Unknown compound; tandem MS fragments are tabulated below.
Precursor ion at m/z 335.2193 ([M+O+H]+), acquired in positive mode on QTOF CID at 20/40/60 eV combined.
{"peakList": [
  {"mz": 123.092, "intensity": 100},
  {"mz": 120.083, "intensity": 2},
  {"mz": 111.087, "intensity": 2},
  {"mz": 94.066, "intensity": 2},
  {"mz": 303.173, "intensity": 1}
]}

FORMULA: C16H26N6O
GROUPS: alcohol, tertiary amine, piperidine, pyrazole
SMILES: Cc1nn(C)c(C)c1CN1CCCC(O)(Cc2nncn2C)C1
